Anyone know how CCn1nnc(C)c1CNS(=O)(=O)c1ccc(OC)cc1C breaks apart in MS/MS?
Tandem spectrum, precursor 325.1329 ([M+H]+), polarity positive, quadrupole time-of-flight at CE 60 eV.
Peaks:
[65.039:44]
[77.039:559]
[78.047:349]
[83.061:97]
[84.056:114]
[91.055:999]
[93.058:29]
[94.042:33]
[96.056:51]
[105.034:57]
[106.042:162]
[108.058:32]
[109.066:82]
[111.067:117]
[121.065:681]
[137.060:196]
